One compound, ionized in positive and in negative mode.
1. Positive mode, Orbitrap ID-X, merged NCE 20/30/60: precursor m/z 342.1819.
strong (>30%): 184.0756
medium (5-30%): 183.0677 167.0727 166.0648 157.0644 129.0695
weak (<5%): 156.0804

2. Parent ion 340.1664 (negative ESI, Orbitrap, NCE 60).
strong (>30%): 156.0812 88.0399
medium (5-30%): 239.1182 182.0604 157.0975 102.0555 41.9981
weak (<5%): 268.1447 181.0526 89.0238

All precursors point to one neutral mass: 341.1746 from 342.1819 as [M+H]+, 341.1737 from 340.1664 as [M-H]-.
Anyone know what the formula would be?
C19H23N3O3
Can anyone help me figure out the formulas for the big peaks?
from the [M-H]- precursor, 182.0604 C12H8NO-; 157.0975 C7H13N2O2-; 156.0812 C11H10N-; 88.0399 C3H6NO2-; 41.9981 CNO-
Can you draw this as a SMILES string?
COCC(=O)N1CCN(C(=O)c2c[nH]cc2Cc2ccccc2)CC1
